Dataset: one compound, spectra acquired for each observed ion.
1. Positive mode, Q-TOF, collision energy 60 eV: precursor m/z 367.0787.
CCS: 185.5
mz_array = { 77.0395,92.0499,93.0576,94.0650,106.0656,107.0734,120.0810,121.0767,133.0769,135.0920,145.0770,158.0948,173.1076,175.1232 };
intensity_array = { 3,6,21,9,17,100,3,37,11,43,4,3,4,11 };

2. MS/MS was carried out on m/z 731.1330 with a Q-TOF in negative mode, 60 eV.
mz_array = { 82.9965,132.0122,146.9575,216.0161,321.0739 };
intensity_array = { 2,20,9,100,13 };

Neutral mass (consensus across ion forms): 366.0714 from 367.0787 as [M+H]+; 366.0701 from 731.1330 as [2M-H]-
Formula	C16H18N2O4S2
Fragments	from the [2M-H]- precursor, 321.0739 C15H17N2O2S2-, 216.0161 C8H10NO2S2-, 146.9575 C4H3O2S2-, 132.0122 C4H6NO2S-
Smiles	Cc1ccc(CN(CC2CC2)S(=O)(=O)c2csc(C(=O)O)c2)cn1
